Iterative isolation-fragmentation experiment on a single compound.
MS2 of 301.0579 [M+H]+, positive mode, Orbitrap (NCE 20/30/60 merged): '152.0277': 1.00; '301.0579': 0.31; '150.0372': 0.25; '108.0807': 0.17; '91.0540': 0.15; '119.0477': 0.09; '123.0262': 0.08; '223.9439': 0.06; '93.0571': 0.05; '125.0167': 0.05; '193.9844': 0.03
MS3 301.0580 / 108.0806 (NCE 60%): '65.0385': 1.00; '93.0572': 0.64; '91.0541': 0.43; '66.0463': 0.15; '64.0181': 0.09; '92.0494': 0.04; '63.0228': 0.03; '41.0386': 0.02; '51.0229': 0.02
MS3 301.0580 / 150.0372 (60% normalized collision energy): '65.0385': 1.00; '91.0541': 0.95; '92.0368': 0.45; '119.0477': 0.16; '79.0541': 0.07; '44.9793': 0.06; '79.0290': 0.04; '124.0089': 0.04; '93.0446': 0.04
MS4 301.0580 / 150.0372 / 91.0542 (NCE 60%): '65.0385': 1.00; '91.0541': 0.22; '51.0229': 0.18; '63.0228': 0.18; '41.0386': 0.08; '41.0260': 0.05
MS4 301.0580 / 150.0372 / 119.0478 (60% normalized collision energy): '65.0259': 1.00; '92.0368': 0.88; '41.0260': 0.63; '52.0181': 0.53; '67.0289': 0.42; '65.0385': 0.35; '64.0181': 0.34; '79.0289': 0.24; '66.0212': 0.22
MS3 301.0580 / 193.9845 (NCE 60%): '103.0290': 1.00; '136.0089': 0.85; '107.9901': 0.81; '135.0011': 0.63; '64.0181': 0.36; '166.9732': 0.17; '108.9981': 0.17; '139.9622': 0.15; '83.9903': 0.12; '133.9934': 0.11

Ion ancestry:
C14H13N4S2+, minus C7H3N3S2 gives C7H10N+
C14H13N4S2+, minus C6H5N3S gives C8H8NS+, minus CHNS gives C7H7+
C14H13N4S2+, minus C7H9N gives C7H4N3S2+
{"formula": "C14H12N4S2", "name": "1-(2,1,3-benzothiadiazol-5-yl)-3-(4-methylphenyl)thiourea", "smiles": "Cc1ccc(NC(=S)Nc2ccc3nsnc3c2)cc1"}
